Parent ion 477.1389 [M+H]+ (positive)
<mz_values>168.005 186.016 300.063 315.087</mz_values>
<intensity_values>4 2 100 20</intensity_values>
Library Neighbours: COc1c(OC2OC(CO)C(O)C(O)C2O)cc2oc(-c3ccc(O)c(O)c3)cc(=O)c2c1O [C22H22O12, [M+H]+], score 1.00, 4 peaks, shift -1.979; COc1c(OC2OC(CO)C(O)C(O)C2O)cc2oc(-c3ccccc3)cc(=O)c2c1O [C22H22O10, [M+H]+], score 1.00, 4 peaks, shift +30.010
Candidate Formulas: C24H23ClF2N2O4 (+0.4 ppm), C23H24O11 (-0.5 ppm), C17H30Cl2N2O9 (-2.5 ppm), C20H30ClF4O2PS (-2.6 ppm), C15H27F6N2O4PS (-3.6 ppm); 195 CHNOPSFCl formulas within 5 ppm
Formula: C23H24O11
Class: Flavonoids
Np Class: Shikimates and Phenylpropanoids > Flavonoids > Flavones
Smiles: COc1ccc(-c2cc(=O)c3c(O)c(OC)c(OC4OC(CO)C(O)C(O)C4O)cc3o2)cc1
Name: linaroside
Reported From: Linaria sessilis, Linaria kokanica, Lantana camara, among others
Instrument: Orbitrap ID-X
Collision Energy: NCE 60%
